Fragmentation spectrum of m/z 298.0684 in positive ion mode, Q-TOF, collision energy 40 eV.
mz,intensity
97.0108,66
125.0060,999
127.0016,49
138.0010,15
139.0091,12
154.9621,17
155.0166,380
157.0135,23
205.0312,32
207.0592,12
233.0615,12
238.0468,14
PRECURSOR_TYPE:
[M+H]+
Exact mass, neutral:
297.0606
Precursor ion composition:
C12H16N3O2S2+
Propose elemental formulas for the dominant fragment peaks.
155.0166 C7H7O2S+, 125.0060 C6H5OS+, 97.0108 C5H5S+
What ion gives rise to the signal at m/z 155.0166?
C7H7O2S+
Proposed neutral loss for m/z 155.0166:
C5H9N3S
Chemical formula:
C12H15N3O2S2
Determine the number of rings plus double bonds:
7
Present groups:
ester; methoxy; thioether; thiophene
2D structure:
CCCc1nnc(SCc2ccsc2C(=O)OC)[nH]1
